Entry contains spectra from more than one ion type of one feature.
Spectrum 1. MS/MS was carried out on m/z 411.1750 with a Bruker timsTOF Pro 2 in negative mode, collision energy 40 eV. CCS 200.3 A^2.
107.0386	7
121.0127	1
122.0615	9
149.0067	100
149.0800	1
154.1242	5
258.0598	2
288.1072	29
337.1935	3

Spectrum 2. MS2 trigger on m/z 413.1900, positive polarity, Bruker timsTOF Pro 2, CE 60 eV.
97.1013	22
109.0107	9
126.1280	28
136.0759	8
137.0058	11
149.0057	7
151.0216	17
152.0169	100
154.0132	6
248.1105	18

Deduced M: 412.1823 from 411.1750 as [M-H]-, 412.1827 from 413.1900 as [M+H]+.
MolecularFormula: C23H28N2O3S. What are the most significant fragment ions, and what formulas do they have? from the [M+H]+ precursor, 248.1105 C14H18NOS+, 152.0169 C7H6NOS+, 151.0216 C8H7OS+, 126.1280 C8H16N+, 97.1013 C7H13+. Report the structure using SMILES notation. c1ccc(OC)cc1NC(=O)c1ccccc1SCC(=O)NCC1CCCCC1.
